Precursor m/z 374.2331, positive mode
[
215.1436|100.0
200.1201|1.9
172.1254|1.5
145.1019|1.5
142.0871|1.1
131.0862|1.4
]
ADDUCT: [M+H]+
CANDIDATE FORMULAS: C22H31NO4 (+1.4 ppm), C19H32FNO5 (-1.7 ppm), C23H27N5 (-2.2 ppm), C17H32ClN5O2 (+3.7 ppm), C15H28FN7O3 (+5.5 ppm); 31 CHNOPSFCl formulas within 10 ppm
FORMULA: C22H31NO4
SMILES: CC1(C)CCC(C)(C)c2cc(C(=O)NCC3(C(=O)O)CCOCC3)ccc21
INSTRUMENT: Bruker timsTOF Pro 2
COLLISION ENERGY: 40 eV
CCS: 199.9
